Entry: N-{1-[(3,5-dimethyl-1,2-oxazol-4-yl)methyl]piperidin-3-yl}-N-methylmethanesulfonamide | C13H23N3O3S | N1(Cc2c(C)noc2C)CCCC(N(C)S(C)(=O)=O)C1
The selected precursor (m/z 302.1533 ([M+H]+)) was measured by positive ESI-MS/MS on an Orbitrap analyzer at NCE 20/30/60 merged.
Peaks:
Ion m/z             Relative intensity  ion
-----------------------------------------------------------
43.0177             7
46.9948             3
62.0182             20
68.0491             100                 C4H6N+
84.0804             17                  C5H10N+
110.0598            95                  C6H8NO+
165.0909            9
193.1005            30                  C7H17N2O2S+
302.1532            26                  C13H24N3O3S+
